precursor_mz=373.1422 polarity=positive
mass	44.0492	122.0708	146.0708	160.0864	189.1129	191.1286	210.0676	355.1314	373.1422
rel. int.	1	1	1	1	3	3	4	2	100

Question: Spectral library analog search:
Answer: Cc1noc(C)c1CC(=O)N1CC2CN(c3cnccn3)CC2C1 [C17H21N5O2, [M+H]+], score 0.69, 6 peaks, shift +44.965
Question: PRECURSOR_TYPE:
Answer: [M+H]+
Question: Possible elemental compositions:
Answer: C18H29O2PS2 (+0.7 ppm), C19H21ClN4O2 (-1.0 ppm), C17H25FN2O2S2 (+2.1 ppm), C22H22F2OS (-2.7 ppm), C13H26Cl2N4O4 (+4.9 ppm); 53 CHNOPSFCl formulas within 5 ppm
Question: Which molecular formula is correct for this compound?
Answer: C19H21ClN4O2
Question: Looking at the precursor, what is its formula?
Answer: C19H22ClN4O2+
Question: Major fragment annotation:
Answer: 210.0676 C11H13ClNO+, 189.1129 C10H13N4+
Question: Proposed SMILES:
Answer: c1(Cl)ccc(OCC(=O)N2CC3CN(c4ncccn4)CC3C2)cc1C
Question: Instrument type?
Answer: Orbitrap ID-X
Question: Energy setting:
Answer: 20% (normalized)
